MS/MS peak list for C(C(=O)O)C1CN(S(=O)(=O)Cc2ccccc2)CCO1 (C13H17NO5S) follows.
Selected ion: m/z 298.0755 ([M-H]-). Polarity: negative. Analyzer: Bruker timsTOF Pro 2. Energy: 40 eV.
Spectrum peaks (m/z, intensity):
m=63.9636 h=381
m=79.9576 h=144
m=91.0556 h=52
m=91.9814 h=34
m=100.0768 h=77
m=122.9991 h=113
m=144.0665 h=999
m=155.0181 h=50
m=170.0282 h=115
m=212.0381 h=24
m=214.0533 h=171
Collision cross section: 164.7
